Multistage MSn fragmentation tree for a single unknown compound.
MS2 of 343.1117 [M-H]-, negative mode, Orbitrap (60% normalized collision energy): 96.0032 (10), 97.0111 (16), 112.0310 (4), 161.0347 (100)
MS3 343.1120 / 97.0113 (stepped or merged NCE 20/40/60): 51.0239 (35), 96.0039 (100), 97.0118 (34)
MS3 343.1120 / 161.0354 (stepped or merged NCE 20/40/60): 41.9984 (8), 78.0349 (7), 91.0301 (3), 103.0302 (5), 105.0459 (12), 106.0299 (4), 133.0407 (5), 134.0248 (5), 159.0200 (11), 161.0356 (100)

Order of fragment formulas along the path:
C18H19N2O3S-, minus C13H14N2O3 gives C5H5S-
C18H19N2O3S-, minus C10H14OS gives C8H5N2O2-
1. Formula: C18H20N2O3S
2. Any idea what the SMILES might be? CN1C(=O)C(C)(C)COc2ccc(NC(=O)Cc3cccs3)cc21
